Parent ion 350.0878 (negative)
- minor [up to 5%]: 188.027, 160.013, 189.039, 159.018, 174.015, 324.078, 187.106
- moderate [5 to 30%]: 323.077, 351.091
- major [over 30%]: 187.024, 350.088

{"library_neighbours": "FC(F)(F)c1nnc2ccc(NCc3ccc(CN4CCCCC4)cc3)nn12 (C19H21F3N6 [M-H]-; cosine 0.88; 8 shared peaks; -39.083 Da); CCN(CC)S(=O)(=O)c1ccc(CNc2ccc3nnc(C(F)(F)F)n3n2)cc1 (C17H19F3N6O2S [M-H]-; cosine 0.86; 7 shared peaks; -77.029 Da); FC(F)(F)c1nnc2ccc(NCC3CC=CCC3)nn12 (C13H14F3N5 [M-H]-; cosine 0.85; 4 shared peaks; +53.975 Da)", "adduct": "[M-H]-", "formula": "C15H12F3N5O2", "fragments": "187.024 C6H2F3N4-", "groups": "ester, methoxy, benzene ring, trifluoromethyl", "smiles": "COC(=O)c1ccc(CNc2ccc3nnc(C(F)(F)F)n3n2)cc1", "name": "methyl 4-({[3-(trifluoromethyl)-[1,2,4]triazolo[4,3-b]pyridazin-6-yl]amino}methyl)benzoate", "instrument": "Bruker timsTOF Pro 2", "collision_energy": "20 eV", "ccs": "179.2"}
